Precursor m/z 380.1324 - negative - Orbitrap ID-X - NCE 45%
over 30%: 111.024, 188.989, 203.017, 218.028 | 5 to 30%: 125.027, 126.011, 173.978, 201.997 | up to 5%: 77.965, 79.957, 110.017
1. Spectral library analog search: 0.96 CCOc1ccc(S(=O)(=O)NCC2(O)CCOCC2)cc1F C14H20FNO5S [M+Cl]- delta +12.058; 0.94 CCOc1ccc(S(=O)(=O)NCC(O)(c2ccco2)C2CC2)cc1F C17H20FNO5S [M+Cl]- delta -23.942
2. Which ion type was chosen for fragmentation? [M-H]-
3. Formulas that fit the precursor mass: C12H19ClF3N9 (-1.9 ppm), C17H26F3NOS2 (-2.9 ppm), C19H24FNO4S (-3.5 ppm); 48 CHNOPSFCl formulas within 5 ppm
4. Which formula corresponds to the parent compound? C19H24FNO4S
5. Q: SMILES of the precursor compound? O(CC)c1ccc(S(=O)(=O)NCC(C)(O)CCc2ccccc2)cc1F
